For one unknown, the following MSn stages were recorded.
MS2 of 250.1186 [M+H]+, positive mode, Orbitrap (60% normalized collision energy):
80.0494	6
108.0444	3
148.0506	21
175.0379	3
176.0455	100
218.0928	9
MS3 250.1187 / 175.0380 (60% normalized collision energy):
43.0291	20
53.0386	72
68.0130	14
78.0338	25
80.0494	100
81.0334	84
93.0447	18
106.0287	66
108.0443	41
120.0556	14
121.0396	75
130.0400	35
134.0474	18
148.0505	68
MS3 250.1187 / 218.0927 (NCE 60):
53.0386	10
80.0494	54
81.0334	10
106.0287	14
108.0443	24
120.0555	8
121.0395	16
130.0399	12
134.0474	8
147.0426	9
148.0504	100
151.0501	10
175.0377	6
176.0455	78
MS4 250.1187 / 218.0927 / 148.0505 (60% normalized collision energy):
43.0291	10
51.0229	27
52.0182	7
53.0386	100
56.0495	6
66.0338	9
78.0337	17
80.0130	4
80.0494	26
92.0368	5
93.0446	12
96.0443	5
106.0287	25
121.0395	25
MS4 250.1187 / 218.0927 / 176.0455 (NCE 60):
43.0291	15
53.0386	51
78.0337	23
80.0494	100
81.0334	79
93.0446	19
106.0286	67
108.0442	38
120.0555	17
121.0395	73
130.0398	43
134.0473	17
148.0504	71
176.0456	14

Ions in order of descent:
C12H16N3O3+, minus CH4O gives C11H12N3O2+, minus C4H6O gives C7H6N3O+
C12H16N3O3+, minus CH4O gives C11H12N3O2+, minus C3H6 gives C8H6N3O2+
{"formula": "C12H15N3O3", "smiles": "CCCOc1ccc2nc(NC(=O)OC)[nH]c2c1", "name": "Oxibendazole"}
